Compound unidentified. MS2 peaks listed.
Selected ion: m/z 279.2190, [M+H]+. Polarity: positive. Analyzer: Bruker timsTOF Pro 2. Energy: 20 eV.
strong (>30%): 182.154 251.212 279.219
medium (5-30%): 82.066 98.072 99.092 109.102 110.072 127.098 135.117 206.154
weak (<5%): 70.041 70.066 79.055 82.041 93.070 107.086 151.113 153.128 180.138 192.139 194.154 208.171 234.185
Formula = C15H26N4O
Name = N-[(1-ethyl-1H-1,2,3-triazol-5-yl)methyl]-3-oxaspiro[5.5]undecan-9-amine
Smiles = CCn1nncc1CNC1CCC2(CCOCC2)CC1
